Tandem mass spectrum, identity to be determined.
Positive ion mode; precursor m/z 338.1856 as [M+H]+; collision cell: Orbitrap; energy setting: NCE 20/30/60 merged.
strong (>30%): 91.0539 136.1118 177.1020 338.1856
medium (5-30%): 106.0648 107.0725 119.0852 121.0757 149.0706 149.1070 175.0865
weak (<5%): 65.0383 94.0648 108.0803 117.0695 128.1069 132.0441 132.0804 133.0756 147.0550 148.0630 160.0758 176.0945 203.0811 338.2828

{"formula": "C20H23N3O2", "smiles": "CCN1C(=O)Cc2cc(NC(=O)NCCCc3ccccc3)ccc21"}
